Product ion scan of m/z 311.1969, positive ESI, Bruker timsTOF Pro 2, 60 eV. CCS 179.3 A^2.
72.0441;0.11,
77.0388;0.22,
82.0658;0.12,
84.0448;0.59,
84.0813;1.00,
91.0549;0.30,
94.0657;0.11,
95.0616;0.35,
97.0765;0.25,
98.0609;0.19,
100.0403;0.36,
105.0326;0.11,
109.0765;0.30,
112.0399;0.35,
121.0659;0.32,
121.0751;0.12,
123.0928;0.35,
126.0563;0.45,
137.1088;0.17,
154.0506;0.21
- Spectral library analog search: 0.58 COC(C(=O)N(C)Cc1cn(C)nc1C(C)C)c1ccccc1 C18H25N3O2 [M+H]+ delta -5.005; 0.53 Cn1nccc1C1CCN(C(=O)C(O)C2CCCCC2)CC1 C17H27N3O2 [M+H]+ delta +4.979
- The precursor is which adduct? [M+H]+
- Predicted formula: C16H26N2O4
- Can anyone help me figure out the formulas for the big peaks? 126.0563 C6H8NO2+, 123.0928 C7H11N2+, 121.0659 C8H9O+, 112.0399 C5H6NO2+, 100.0403 C4H6NO2+, 95.0616 C5H7N2+, 84.0813 C5H10N+, 84.0448 C4H6NO+
- Which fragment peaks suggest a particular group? 84.0813 = tetrahydropyridinium (piperidine type)
- Give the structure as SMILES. C(C)(C)COC1CCN(C(=O)CCN2C(=O)CCC2=O)CC1
